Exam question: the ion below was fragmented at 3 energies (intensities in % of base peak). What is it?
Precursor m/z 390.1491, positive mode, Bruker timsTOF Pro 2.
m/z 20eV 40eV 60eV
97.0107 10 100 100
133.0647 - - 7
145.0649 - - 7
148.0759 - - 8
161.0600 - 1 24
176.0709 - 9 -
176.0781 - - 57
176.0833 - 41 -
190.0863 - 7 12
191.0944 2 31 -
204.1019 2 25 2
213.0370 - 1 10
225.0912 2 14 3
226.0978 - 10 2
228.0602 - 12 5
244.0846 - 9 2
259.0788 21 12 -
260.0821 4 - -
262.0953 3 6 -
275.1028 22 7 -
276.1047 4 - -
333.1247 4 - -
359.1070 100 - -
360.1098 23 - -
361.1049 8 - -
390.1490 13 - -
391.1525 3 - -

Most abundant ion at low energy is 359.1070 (C18H19N2O4S+); at high energy it is 97.0107 (C5H5S+).
ADDUCT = [M+H]+
FORMULA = C19H23N3O4S
SMILES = CNC(=O)NC(=O)CN1CCc2cc(OC)c(OC)cc2C1c1cccs1
